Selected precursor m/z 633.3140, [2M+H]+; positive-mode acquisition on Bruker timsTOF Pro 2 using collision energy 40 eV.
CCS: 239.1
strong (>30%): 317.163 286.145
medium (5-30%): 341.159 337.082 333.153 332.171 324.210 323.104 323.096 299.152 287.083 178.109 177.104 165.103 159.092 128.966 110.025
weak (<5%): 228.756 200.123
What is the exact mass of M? 316.1535
Give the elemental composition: C16H20N4O3
Present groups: carboxylic acid; amide; benzene ring
Tentative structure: c1cnnn1-c1ccc(C(=O)NC(C)(CC(=O)O)C(C)C)cc1
Name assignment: 3,4-dimethyl-3-{[4-(1H-1,2,3-triazol-1-yl)phenyl]formamido}pentanoic acid
